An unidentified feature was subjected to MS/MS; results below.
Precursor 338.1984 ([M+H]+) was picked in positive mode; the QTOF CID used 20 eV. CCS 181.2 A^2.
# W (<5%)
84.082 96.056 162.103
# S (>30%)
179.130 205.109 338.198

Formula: C19H23N5O
Proposed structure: O=C(NC1Cc2ccccc2C1)N1CCC(Nc2cccnn2)CC1
Compound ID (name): N-(2,3-dihydro-1H-inden-2-yl)-4-[(pyridazin-3-yl)amino]piperidine-1-carboxamide
